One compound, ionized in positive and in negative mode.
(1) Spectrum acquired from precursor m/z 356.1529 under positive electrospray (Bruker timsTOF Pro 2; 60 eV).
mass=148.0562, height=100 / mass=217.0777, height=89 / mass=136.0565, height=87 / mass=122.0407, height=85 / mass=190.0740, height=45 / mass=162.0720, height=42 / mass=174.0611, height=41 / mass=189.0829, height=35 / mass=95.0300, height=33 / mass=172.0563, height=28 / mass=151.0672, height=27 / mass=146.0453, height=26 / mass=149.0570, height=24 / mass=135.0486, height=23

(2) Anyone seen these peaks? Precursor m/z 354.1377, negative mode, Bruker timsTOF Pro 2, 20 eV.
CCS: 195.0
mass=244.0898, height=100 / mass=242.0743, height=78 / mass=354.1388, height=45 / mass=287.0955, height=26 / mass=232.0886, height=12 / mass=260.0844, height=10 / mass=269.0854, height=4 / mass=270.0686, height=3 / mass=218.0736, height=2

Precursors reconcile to 355.1456 from 356.1529 as [M+H]+; 355.1450 from 354.1377 as [M-H]-.
{"formula": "C18H18FN5O2", "fragments": "from the [M-H]- precursor, 244.0898 C13H11FN3O-, 232.0886 C12H11FN3O-", "smiles": "Cc1nn(-c2ccc(F)cc2)c(C)c1C(=O)NCc1nc(C2CC2)no1"}
